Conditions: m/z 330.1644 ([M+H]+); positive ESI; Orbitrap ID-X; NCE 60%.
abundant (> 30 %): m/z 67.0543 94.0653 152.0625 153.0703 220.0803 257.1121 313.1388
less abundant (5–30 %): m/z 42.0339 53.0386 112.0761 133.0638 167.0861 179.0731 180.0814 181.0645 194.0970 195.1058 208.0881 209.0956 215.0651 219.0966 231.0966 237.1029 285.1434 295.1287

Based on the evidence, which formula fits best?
C18H23N3OS
Annotation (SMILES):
CCCc1sc(N2CCCC(C(N)=O)C2)nc1-c1ccccc1
